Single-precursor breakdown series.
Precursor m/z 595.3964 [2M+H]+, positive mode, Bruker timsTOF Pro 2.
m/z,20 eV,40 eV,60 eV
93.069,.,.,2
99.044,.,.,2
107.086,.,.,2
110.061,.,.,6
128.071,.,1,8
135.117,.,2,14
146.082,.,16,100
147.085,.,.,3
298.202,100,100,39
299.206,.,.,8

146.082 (C6H12NO3+) becomes the base peak at high energy, while 298.202 (C16H28NO4+) holds that role at low energy.
FRAGMENTS: 298.202 C16H28NO4+; 146.082 C6H12NO3+; 135.117 C10H15+
FORMULA: C16H27NO4
SMILES: C1CN(C(=O)CCCC2CCCCC2)CCC1(O)C(=O)O
